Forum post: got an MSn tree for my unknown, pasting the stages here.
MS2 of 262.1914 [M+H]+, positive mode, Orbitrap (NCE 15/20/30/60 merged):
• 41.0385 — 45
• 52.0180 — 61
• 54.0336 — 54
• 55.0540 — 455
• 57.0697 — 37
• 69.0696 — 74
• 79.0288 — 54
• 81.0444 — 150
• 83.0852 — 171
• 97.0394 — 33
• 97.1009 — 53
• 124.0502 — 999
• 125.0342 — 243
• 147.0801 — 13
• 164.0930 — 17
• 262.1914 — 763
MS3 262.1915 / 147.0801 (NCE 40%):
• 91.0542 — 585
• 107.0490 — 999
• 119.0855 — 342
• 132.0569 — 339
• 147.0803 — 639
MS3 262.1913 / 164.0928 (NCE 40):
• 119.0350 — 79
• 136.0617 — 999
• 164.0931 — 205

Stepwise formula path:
C15H24N3O+, minus C5H13N3 gives C10H11O+
Formula: C15H23N3O
Smiles: CC(CCC1CCCCC1)NC(=O)c1cccnn1
